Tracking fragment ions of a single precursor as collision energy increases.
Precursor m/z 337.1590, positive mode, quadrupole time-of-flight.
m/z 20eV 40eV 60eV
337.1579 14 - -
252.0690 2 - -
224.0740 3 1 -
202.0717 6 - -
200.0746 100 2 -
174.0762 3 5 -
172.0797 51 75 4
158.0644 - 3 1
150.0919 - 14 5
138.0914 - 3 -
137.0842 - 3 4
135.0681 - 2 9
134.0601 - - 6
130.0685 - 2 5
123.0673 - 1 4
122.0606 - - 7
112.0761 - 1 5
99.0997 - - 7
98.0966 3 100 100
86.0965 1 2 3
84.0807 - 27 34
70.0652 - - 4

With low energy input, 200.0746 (C9H14NO2S+) is the prominent product ion; with high energy input, 98.0966 (C6H12N+) is.
adduct: [M+H]+
formula: C17H24N2O3S
smiles: C1CCN(C(=O)CSCC(=O)Nc2cc(C)ccc2OC)CC1
